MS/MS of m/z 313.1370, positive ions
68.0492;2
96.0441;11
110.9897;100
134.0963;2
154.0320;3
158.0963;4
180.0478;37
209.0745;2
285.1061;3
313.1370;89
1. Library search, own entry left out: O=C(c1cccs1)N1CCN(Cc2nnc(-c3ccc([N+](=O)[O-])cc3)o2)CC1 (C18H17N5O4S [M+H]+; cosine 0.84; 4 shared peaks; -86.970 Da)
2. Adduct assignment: [M+H]+
3. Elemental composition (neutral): C18H20N2OS
4. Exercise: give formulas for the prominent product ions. 285.1061 C16H17N2OS+; 180.0478 C9H10NOS+; 158.0963 C11H12N+; 110.9897 C5H3OS+; 96.0441 C5H6NO+
5. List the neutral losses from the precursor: C2H4 (ethylene) to 285.1061
6. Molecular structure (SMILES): O=C(c1ccsc1)N1CCC(N2CCc3ccccc3C2)C1
7. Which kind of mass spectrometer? Orbitrap ID-X
8. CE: NCE 20/45/60 merged
